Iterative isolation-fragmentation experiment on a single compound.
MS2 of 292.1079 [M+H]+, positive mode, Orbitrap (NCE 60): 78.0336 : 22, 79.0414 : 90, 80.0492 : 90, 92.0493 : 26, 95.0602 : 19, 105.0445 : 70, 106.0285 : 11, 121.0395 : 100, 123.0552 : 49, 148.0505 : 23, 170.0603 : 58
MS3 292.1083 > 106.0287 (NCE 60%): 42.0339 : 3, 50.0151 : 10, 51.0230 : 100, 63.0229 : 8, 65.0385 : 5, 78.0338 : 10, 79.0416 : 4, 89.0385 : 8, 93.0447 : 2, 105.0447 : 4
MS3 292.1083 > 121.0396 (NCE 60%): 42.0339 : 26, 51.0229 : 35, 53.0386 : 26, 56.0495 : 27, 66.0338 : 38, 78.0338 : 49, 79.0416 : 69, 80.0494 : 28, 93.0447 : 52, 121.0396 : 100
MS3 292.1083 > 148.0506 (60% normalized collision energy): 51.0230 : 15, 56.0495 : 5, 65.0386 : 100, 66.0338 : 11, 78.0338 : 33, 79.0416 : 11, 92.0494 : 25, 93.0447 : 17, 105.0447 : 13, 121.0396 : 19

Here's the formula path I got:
C17H14N3O2+ -(C11H10N2O)-> C6H4NO+
C17H14N3O2+ -(C11H9NO)-> C6H5N2O+
C17H14N3O2+ -(C10H8O)-> C7H6N3O+
What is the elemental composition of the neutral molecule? C17H13N3O2. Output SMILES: O=C(NN=Cc1c(O)ccc2ccccc12)c1ccncc1.
